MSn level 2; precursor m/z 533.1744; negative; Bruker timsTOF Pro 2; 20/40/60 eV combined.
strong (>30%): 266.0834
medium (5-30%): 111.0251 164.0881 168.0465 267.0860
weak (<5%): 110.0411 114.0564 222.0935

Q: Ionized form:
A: [2M-H]-
Q: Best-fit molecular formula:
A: C13H14FNO4
Q: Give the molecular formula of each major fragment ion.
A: 266.0834 C13H13FNO4-; 168.0465 C8H7FNO2-; 111.0251 C6H4FO-
Q: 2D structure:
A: O=C(O)C1CCN(C(=O)COc2cccc(F)c2)C1
